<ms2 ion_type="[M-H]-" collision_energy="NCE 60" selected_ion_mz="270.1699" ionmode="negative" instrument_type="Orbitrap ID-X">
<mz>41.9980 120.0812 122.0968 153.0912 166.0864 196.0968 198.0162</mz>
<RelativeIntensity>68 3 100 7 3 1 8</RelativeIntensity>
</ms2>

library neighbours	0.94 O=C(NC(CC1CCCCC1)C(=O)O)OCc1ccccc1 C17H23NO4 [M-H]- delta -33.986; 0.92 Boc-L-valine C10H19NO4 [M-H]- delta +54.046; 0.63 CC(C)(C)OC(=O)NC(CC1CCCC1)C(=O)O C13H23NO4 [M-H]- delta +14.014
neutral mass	271.1784
candidate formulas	C15H26FNS (+0.7 ppm), C7H22FN7O3 (+1.3 ppm), C14H25NO4 (-4.4 ppm); 4 CHNOPSFCl formulas within 5 ppm
formula	C14H25NO4
diagnostic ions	41.9980 = cyanate
rdbe	3
smiles	CC(C)(C)OC(=O)NC(CC1CCCCC1)C(=O)O
name	Boc-dl-cha-oh
